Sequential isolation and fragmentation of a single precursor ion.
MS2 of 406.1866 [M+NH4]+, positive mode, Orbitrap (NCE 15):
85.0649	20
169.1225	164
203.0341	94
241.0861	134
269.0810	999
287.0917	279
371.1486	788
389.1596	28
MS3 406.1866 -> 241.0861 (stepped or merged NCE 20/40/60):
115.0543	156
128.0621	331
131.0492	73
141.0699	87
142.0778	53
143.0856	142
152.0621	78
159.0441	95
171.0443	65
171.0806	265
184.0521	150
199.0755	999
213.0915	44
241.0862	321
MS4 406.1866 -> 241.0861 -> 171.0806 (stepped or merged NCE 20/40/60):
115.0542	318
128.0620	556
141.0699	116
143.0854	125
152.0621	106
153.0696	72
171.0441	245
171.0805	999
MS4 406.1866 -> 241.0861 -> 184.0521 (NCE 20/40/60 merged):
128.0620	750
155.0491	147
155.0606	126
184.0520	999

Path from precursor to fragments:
C21H28NO7+ -(C6H15NO4)-> C15H13O3+ -(C3H5O)-> C12H8O2+
Question: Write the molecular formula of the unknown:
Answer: C21H24O7
Question: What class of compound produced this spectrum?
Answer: Furanocoumarins
Question: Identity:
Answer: Heraclenol 2'-O-isovalerate
Question: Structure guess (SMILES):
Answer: OC(C)(C)C(COc1c2occc2cc2ccc(=O)oc12)OC(=O)CC(C)C
